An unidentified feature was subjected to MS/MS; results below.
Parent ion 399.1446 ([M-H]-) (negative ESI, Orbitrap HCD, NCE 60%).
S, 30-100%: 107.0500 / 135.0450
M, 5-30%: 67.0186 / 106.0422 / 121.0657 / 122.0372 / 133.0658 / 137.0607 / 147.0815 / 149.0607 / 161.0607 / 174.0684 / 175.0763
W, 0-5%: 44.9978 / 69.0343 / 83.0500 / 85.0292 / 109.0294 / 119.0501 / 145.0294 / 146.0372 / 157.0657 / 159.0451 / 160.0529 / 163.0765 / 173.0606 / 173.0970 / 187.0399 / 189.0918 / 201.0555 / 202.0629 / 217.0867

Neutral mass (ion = [M-H]-): 399.1446 + 1.0073 = 400.1519 Da.
Candidate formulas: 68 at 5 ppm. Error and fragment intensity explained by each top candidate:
C20H26F2O4S -0.3 ppm, 100%
C22H24O7 -0.8 ppm, 100%
C17H25ClN4O5 +1.3 ppm, 100%
Candidate C22H24O7 preferred (-0.8 ppm, RDBE 11); candidates such as C20H26F2O4S achieve the same coverage only with more heteroatom kinds.
MS2 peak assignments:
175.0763 C11H11O2-, loss of C11H12O5
149.0607 C9H9O2-, loss of C13H14O5
135.0450 C8H7O2-, loss of C14H16O5
122.0372 C7H6O2-, loss of C15H17O5
107.0500 C7H7O-, loss of C15H16O6
We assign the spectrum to Kasanosin C, formula C22H24O7, SMILES CC=CC1=CC2=C(CO1)C(=O)C(C)(OC(=O)c1c(C)cc(O)cc1OC)C(O)C2.
Note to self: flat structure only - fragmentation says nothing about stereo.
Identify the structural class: Organoheterocyclic compounds / Azaphilones
